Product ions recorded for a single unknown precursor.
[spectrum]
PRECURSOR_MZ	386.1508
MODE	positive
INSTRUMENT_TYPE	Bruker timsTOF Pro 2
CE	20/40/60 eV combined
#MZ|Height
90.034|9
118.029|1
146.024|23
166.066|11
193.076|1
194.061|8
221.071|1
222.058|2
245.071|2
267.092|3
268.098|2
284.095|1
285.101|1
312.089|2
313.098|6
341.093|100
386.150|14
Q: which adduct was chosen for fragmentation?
[M+H]+
What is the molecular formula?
C23H19N3O3
Annotated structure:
c1ccc(NC(=O)c2cc(-c3ccco3)nc3ccccc23)c(C(=O)N(C)C)c1
